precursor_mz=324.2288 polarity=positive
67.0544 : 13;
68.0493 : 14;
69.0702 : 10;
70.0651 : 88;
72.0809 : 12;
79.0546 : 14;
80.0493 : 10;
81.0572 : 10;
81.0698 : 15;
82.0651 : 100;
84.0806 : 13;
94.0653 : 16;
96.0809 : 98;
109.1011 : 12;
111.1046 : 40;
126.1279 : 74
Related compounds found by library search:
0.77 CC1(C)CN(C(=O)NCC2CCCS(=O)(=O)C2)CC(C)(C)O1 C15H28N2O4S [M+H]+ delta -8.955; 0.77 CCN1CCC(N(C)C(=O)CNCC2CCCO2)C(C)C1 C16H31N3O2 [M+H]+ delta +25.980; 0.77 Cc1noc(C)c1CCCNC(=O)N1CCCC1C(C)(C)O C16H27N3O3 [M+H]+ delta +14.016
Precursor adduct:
[M+H]+
Formula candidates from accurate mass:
C14H30FN3O4 (-1.6 ppm), C17H29N3O3 (+2.0 ppm), C15H34NO4P (-3.2 ppm); 15 CHNOPSFCl formulas within 10 ppm
Give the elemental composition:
C17H29N3O3
Top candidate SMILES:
Cc1noc(C)c1CCCNC(=O)N1CC(C)(C)OC(C)(C)C1
Instrument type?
Bruker timsTOF Pro 2
Which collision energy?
60 eV
Collision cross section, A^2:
172.6
